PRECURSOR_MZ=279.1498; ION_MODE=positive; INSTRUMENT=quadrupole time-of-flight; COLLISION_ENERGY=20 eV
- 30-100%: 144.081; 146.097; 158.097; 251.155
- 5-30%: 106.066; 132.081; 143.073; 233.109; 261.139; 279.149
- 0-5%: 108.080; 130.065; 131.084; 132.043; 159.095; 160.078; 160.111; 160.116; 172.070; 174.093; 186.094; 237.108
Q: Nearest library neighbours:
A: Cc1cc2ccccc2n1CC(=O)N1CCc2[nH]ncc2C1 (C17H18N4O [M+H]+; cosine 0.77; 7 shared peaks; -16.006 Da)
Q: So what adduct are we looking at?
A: [M+H-H2O]+
Q: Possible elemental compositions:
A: C10H22ClFN6O (+1.1 ppm), C18H20N2O2 (+2.1 ppm), C10H25ClN6S (-6.4 ppm), C11H17FN8O (+7.3 ppm); 23 CHNOPSFCl formulas within 10 ppm
Q: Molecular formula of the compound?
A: C18H20N2O2
Q: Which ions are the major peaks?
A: 261.139 C18H17N2+; 251.155 C17H19N2+; 233.109 C16H13N2+; 158.097 C11H12N+; 146.097 C10H12N+; 144.081 C10H10N+; 132.081 C9H10N+; 106.066 C7H8N+
Q: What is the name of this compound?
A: 3-{[3-(hydroxymethyl)phenyl]amino}-1-phenylpiperidin-2-one
Q: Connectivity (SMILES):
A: c1cccc(N2CCCC(Nc3cccc(CO)c3)C2=O)c1
